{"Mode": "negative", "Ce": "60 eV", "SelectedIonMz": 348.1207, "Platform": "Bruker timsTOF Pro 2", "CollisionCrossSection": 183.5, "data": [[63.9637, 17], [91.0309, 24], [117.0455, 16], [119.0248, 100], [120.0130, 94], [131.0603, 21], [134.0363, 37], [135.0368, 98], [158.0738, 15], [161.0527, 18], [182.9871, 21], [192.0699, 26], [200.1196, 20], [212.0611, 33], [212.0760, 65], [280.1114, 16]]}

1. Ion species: [M-H]-
2. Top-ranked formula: C14H21F2N3O3S
3. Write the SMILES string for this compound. O=S(=O)(NC(C)(C)C)c1ccc(NC(=O)C(C)(C)C(F)F)nc1
